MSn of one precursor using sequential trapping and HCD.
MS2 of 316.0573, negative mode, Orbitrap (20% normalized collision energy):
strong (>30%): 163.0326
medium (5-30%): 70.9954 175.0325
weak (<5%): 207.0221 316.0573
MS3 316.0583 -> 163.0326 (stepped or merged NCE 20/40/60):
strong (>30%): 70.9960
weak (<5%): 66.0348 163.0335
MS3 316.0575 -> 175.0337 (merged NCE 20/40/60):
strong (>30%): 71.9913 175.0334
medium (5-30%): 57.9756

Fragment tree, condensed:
C15H14N3OS2- -(C7H7NOS)-> C8H7N2S-
C15H14N3OS2- -(C6H7NOS)-> C9H7N2S-
1. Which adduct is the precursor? [M-H]-
2. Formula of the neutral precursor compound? C15H15N3OS2
3. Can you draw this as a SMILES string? Cc1nc(-n2cccc2)sc1C(=O)NCCc1ccsc1
